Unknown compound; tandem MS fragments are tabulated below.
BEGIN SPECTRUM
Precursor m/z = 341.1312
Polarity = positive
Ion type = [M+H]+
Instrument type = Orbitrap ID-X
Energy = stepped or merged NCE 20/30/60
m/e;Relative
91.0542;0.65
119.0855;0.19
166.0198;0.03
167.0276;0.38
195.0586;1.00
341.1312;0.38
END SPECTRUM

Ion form [M+H]+; neutral M computed as 341.1312 - 1.0073 = 340.1239.
Tolerance 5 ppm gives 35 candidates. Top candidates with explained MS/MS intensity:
C9H18F2N8O2S -0.7 ppm, 100%
C18H22ClFO3 -0.7 ppm, 100%
C14H21ClN6S +0.7 ppm, 100%
C19H20N2O2S -1.8 ppm, 100%
C14H20F4N2OS +2.0 ppm, 100%
Fragment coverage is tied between C19H20N2O2S and C18H22ClFO3; the assignment is C19H20N2O2S (-1.8 ppm, RDBE 11).
My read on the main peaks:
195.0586 C9H11N2OS+, loss of C10H10O
167.0276 C7H7N2OS+, loss of C12H14O
119.0855 C9H11+, loss of C10H10N2O2S
91.0542 C7H7+, loss of C12H14N2O2S; benzyl/tropylium
Proposed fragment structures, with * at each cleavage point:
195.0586 *Nc1nc2ccc(OCC)cc2s1
167.0276 *Nc1nc2ccc(O*)cc2s1
119.0855 *C(CC)c1ccccc1
91.0542 *C(*)c1ccccc1
Identity: N-(6-Ethoxy-benzothiazol-2-yl)-2-phenyl-butyramide, C19H20N2O2S, structure CCOc1ccc2nc(NC(=O)C(CC)c3ccccc3)sc2c1.
Closely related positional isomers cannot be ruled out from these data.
